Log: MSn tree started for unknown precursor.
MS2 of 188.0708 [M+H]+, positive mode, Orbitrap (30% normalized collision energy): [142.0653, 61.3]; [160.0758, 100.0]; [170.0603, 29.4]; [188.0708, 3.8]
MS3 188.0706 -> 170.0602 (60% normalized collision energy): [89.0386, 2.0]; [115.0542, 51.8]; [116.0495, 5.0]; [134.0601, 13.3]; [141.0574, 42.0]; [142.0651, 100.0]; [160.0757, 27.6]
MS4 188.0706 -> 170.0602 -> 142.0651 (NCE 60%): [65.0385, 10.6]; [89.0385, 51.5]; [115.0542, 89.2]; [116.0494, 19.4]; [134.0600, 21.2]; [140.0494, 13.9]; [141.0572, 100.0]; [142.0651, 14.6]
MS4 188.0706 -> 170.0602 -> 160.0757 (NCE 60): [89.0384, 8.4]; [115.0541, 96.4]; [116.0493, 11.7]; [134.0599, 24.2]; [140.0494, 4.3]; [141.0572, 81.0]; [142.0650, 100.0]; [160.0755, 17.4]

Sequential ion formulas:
C11H10NO2+ -(H2O)-> C11H8NO+ -(CO)-> C10H8N+
- Elemental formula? C11H9NO2
- Elucidated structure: O=C(O)Cc1cccc2cccnc12
- Name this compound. Quinolin-8-yl-acetic acid
